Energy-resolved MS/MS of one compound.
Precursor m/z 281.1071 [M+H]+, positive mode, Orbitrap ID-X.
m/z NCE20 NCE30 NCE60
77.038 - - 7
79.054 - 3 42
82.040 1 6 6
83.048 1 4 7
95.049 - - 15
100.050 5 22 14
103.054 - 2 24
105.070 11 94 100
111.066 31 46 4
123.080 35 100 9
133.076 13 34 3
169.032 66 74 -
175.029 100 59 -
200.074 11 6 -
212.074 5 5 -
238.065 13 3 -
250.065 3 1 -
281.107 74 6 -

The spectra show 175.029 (C4H7N4O2S+) as the strongest signal at low energy, with 105.070 (C8H9+) taking its place at high energy.
Fragments: 200.074 C9H14NO2S+; 175.029 C4H7N4O2S+; 169.032 C8H9O2S+; 111.066 C4H7N4+; 105.070 C8H9+; 103.054 C8H7+
Formula: C12H16N4O2S
Smiles: Cc1ccc(S(=O)(=O)N(C)Cc2ncn[nH]2)c(C)c1
